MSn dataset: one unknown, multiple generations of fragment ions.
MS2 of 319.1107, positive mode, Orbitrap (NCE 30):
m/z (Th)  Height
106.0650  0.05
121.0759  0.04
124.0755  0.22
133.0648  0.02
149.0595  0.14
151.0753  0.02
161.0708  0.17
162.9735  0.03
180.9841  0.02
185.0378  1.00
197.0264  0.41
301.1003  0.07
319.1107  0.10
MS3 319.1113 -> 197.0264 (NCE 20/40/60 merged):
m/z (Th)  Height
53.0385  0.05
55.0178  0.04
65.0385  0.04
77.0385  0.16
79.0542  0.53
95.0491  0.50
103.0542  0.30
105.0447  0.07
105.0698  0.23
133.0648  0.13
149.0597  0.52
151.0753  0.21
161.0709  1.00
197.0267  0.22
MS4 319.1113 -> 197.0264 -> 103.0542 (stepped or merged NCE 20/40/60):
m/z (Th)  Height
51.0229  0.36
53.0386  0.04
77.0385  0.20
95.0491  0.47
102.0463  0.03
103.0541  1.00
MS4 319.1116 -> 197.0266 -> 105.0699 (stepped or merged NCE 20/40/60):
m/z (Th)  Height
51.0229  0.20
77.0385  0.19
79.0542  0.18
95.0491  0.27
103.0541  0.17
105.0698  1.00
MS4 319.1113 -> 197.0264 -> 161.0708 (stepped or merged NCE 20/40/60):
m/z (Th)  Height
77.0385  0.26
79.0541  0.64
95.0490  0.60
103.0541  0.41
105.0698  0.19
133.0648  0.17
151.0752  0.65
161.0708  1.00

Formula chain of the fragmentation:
C16H19N2O3S+ -(C7H10N2)-> C9H9O3S+ -(CH2O3S)-> C8H7+
C16H19N2O3S+ -(C7H10N2)-> C9H9O3S+ -(CO3S)-> C8H9+
- The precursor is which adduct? [M+H]+
- What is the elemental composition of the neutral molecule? C16H18N2O3S
- Structure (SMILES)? Cc1cccnc1CNS(=O)(=O)c1ccc2c(c1)CC(C)O2
